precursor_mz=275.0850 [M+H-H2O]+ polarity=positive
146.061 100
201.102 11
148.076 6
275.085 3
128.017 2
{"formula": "C14H16N2O3S", "rdbe": "8", "name": "2-[(5-methyl-1,2-oxazol-3-yl)methanesulfinyl]-N-(4-methylphenyl)acetamide", "smiles": "Cc1ccc(NC(=O)CS(=O)Cc2cc(C)on2)cc1", "instrument": "Bruker timsTOF Pro 2", "collision_energy": "20 eV", "ccs": "158.2"}
